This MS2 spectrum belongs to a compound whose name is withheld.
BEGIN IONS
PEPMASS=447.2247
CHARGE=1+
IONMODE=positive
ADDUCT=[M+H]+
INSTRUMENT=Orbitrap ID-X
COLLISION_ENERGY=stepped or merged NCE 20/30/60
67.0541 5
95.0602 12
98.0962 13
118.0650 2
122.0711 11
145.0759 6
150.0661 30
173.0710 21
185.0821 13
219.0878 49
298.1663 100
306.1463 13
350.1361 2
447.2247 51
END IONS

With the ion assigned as [M+H]+, the free molecule has mass 447.2247 - 1.0073 = 446.2174.
Even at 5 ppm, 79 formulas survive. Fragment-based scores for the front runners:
C15H30N10O4S +0.5 ppm, 95%
C19H31FN4O7 -0.6 ppm, 70%
C13H32F2N10OS2 +0.9 ppm, 69%
C23H26N8O2 -1.0 ppm, 100%
C20H35FN4O2S2 -2.5 ppm, 70%
C23H26N8O2 explains the most fragment signal, so it is taken as the formula (-1.0 ppm, 15 rings plus double bonds).
Fragment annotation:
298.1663 C16H20N5O+, loss of C7H7N3O
185.0821 C10H9N4+, loss of C13H18N4O2
173.0710 C10H9N2O+, loss of C13H18N6O
150.0661 C7H8N3O+, loss of C16H19N5O
122.0711 C6H8N3+, loss of C17H19N5O2
98.0962 C6H12N+, loss of C17H15N7O2
95.0602 C5H7N2+, loss of C18H20N6O2
67.0541 C5H7+, loss of C18H20N8O2
Spectrum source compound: Cc1cn2nc(OCC3CCN(C(=O)c4ccc(-n5nc(C)cc5C)nn4)CC3)ccc2n1, C23H26N8O2.
